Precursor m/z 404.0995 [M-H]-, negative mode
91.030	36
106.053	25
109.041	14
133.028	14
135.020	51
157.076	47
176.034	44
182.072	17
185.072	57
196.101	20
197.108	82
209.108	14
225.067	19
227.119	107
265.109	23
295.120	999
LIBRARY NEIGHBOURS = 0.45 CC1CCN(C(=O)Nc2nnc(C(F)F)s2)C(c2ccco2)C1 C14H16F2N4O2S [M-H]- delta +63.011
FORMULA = C18H17F2N5O2S
FRAGMENTS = 227.119 C14H15N2O-, 197.108 C13H13N2-, 185.072 C11H9N2O-
NAME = (2S,3S)-2-(1-benzyl-1H-pyrazol-4-yl)-N-[5-(difluoromethyl)-1,3,4-thiadiazol-2-yl]oxolane-3-carboxamide
SMILES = O=C(Nc1nnc(C(F)F)s1)C1CCOC1c1cnn(Cc2ccccc2)c1
INSTRUMENT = Bruker timsTOF Pro 2
COLLISION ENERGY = 60 eV
CCS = 191.9
